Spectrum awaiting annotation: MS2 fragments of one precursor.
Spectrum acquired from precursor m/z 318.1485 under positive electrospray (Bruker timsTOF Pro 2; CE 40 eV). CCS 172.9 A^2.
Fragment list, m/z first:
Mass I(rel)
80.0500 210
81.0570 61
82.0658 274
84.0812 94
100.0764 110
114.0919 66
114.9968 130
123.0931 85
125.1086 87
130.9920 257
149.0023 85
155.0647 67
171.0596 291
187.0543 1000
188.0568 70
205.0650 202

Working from [M+H]+: M = 318.1485 - 1.0073 = 317.1412 Da.
Searched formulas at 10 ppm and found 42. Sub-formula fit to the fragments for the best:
C13H23N3O4S +0.9 ppm, 98%
C12H21FN5O2P -1.5 ppm, 75%
C11H25FNO6P +2.7 ppm, 75%
C14H16FN7O +3.7 ppm, 73%
C17H15N7 +7.3 ppm, 65%
Fragment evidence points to C13H23N3O4S; deviation +0.9 ppm, 4 rings plus double bonds.
Given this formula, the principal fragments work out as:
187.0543 C7H11N2O2S+, loss of C6H13NO2
171.0596 C7H11N2OS+, loss of C6H13NO3
130.9920 C3H3N2O2S+, loss of C10H21NO2
125.1086 C7H13N2+, loss of C6H11NO4S
114.9968 C3H3N2OS+, loss of C10H21NO3
100.0764 C5H10NO+, loss of C8H14N2O3S
84.0812 C5H10N+, loss of C8H14N2O4S
82.0658 C5H8N+, loss of C8H16N2O4S
80.0500 C5H6N+, loss of C8H18N2O4S
Rough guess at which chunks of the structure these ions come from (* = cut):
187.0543 *S(=O)(=O)c1cn(CC(C)C)cn1
130.9920 *n1cnc(S(*)(=O)=O)c1
125.1086 *c1cn(CC(C)C)cn1
The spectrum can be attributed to [(2S,4R)-4-methoxy-1-{[1-(2-methylpropyl)-1H-imidazol-4-yl]sulfonyl}pyrrolidin-2-yl]methanol, C13H23N3O4S, COC1CC(CO)N(S(=O)(=O)c2cn(CC(C)C)cn2)C1.
